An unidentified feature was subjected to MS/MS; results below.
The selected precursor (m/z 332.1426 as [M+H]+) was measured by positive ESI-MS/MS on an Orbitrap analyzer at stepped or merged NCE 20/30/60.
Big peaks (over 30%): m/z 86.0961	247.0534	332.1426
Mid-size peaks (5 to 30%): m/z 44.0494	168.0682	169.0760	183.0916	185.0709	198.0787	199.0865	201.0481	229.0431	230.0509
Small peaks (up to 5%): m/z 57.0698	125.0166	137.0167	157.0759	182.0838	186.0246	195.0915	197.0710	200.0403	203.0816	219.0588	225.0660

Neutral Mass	331.1354
Precursor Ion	C17H22N3O2S+
Formula	C17H21N3O2S
Groups	aniline nitrogen; sulfonamide; benzene ring; pyridine
Name	2-BUTYL-4-(4-METHYLPHENYL)-3,4-DIHYDRO-2H-PYRIDO[2,3-E][1,2,4]THIADIAZINE 1,1-DIOXIDE
Smiles	CCCCN1CN(c2ccc(C)cc2)c2ncccc2S1(=O)=O
